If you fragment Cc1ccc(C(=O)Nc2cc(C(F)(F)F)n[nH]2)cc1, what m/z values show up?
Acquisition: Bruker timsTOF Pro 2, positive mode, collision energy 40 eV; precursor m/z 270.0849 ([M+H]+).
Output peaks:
# ProductMz	Relative intensity
252.075	0.06
158.017	0.06
119.050	1.00
91.055	0.79
